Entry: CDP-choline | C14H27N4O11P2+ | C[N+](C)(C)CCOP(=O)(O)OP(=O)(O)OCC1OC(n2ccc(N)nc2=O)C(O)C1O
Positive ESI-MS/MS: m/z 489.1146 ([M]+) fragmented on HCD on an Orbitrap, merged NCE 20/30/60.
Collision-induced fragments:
60.0806; 4 <C3H10N+> | 86.0962; 18 <C5H12N+> | 104.1068; 3 <C5H14NO+> | 112.0503; 3 <C4H6N3O+> | 124.9996; 8 <C2H6O4P+> | 184.0731; 100 <C5H15NO4P+> | 226.0820; 4 <C9H12N3O4+> | 264.0390; 65 <C5H16NO7P2+> | 280.0943; 2 | 360.0602; 11 <C10H20NO9P2+> | 378.0709; 6 <C10H22NO10P2+>
